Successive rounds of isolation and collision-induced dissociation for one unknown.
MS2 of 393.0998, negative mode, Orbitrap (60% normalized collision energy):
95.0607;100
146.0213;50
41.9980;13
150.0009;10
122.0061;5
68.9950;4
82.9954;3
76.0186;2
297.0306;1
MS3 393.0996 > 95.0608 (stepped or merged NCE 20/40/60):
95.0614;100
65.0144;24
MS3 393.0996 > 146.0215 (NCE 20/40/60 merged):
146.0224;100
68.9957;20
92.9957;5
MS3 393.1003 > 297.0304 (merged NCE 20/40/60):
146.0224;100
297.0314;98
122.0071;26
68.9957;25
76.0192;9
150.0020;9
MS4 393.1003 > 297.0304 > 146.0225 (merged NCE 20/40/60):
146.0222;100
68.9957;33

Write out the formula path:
C18H16F3N4OS- -(C13H9F3N2OS)-> C5H7N2-
C18H16F3N4OS- -(C12H13N3OS)-> C6H3F3N-
1. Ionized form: [M-H]-
2. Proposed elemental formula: C18H17F3N4OS
3. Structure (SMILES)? O=C(NCC(c1ccsc1)n1nc(C)cc1C)c1ccc(C(F)(F)F)nc1
